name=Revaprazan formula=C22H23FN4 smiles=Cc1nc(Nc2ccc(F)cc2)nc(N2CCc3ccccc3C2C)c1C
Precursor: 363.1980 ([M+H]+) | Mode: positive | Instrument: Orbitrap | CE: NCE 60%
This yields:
68.049[0.07](C4H6N+) 91.054[0.66](C7H7+) 105.070[0.05](C8H9+) 109.076[0.37](C6H9N2+) 116.062[0.14] 129.070[0.19](C10H9+) 131.085[0.58](C10H11+) 216.093[0.36](C12H11FN3+) 233.120[0.27](C12H14FN4+) 243.104[0.06](C13H12FN4+) 245.120[1.00](C13H14FN4+) 363.198[0.07](C22H24FN4+)
